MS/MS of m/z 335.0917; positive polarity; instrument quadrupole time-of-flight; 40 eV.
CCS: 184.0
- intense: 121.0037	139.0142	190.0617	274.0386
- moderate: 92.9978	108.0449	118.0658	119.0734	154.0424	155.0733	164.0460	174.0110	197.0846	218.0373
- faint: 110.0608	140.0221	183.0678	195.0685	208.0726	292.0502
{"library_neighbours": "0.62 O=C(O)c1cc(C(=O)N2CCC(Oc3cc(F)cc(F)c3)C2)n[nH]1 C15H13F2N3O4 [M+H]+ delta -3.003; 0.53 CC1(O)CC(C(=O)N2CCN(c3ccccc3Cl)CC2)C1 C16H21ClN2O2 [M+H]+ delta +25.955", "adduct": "[M+H]+", "formula": "C15H15ClN4O3", "fragments": "274.0386 C13H9ClN3O2+; 197.0846 C10H14ClN2+; 190.0617 C9H8N3O2+; 164.0460 C7H6N3O2+; 154.0424 C8H9ClN+; 139.0142 C5H3N2O3+; 121.0037 C5HN2O2+; 119.0734 C8H9N+", "groups": "carboxylic acid, amide, aniline nitrogen, benzene ring, piperazine, pyrazole, aryl chloride", "smiles": "c1(C(=O)O)cc(C(=O)N2CCN(c3cccc(Cl)c3)CC2)n[nH]1"}
